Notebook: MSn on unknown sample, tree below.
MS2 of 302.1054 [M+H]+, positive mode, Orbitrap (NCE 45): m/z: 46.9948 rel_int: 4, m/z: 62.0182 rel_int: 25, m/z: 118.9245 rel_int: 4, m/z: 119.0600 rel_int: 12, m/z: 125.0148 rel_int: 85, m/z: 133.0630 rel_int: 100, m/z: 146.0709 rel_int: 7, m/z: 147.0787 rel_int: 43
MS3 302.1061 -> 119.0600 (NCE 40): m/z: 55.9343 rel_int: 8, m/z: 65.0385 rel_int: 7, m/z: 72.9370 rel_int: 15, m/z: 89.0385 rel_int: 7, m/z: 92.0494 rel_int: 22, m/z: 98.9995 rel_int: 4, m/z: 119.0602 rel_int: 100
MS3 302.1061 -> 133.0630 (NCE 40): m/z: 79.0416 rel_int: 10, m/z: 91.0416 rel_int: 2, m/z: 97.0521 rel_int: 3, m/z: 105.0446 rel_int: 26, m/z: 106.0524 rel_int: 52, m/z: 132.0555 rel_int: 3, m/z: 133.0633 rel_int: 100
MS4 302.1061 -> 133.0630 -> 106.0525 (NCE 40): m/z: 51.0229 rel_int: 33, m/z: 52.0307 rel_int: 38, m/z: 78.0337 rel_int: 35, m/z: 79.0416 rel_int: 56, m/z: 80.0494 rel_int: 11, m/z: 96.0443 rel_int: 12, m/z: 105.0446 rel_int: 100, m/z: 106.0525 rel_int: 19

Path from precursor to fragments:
C16H17ClN3O+ -(C9H10ClNO)-> C7H7N2+
C16H17ClN3O+ -(C9H10ClO)-> C7H7N3+ -(CHN)-> C6H6N2+
FORMULA	C16H16ClN3O
SMILES	OCCNc1nc2ccccc2n1Cc1cccc(Cl)c1
